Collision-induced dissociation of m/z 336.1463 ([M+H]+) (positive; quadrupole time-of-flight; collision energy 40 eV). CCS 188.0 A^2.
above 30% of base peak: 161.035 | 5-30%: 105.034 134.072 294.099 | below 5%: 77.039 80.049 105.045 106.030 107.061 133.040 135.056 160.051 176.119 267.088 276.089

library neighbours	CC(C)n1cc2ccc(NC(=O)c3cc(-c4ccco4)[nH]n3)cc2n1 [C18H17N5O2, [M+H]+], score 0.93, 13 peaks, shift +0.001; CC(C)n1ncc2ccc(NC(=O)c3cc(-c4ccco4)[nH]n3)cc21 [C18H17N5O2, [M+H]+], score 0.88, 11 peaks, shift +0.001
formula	C18H17N5O2
smiles	c1ccc(-c2cc(C(=O)Nc3ccc4c(cnn4C(C)C)c3)n[nH]2)o1
